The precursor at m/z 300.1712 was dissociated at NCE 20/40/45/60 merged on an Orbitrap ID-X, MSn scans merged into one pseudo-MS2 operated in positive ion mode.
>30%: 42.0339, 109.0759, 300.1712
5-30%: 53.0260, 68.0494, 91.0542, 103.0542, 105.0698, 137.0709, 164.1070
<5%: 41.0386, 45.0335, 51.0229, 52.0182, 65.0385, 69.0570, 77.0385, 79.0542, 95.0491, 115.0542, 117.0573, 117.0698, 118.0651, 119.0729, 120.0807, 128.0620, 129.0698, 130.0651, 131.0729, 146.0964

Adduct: [M+H]+
Candidate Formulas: C8H23FN7O2P (+1.5 ppm), C17H21N3O2 (+1.8 ppm), C14H22FN3O3 (-2.0 ppm), C14H25ClF3N (+3.9 ppm), C9H25N5O4S (+4.0 ppm); 12 CHNOPSFCl formulas within 5 ppm
Formula: C17H21N3O2
Diagnostic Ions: 91.0542 = benzyl/tropylium
Smiles: Cc1n[nH]c(C)c1CC(=O)N1CCOC(c2ccccc2)C1
Name: 2-(3,5-dimethyl-1H-pyrazol-4-yl)-1-(2-phenylmorpholin-4-yl)ethan-1-one
